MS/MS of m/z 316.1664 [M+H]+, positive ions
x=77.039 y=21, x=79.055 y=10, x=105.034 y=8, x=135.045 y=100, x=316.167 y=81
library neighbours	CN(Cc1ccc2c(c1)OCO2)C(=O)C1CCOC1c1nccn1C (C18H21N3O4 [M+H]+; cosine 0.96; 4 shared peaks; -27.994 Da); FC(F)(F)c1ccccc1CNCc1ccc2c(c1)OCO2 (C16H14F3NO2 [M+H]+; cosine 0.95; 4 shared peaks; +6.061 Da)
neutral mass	315.1583
formula	C17H21N3O3
smiles	Cc1nnc(CC2CCC(NCc3cccc4c3OCO4)C2)o1
name	(1S,3R)-N-[(1,3-dioxaindan-4-yl)methyl]-3-[(5-methyl-1,3,4-oxadiazol-2-yl)methyl]cyclopentan-1-amine
instrument	Bruker timsTOF Pro 2
collision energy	stepped 20/40/60 eV
ccs	168.7
